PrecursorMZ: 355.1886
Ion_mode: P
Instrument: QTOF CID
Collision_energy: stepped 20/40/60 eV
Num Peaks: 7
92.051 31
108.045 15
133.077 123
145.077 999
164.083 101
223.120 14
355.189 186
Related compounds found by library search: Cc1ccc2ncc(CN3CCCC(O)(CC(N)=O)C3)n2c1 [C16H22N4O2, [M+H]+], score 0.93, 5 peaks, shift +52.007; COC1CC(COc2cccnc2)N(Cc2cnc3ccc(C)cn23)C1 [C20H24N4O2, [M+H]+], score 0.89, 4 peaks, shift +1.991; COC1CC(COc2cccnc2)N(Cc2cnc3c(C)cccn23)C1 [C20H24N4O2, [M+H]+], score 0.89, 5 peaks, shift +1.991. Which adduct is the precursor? [M+H]+. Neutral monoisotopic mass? 354.1804. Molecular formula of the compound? C18H22N6O2. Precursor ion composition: C18H23N6O2+. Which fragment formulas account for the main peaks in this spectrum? 164.083 C8H10N3O+, 145.077 C9H9N2+, 133.077 C8H9N2+. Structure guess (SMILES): CC(=O)NC1(c2nc(C)no2)CCN(Cc2cnc3ccc(C)cn23)C1. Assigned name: N-[3-(3-methyl-1,2,4-oxadiazol-5-yl)-1-({6-methylimidazo[1,2-a]pyridin-3-yl}methyl)pyrrolidin-3-yl]acetamide.
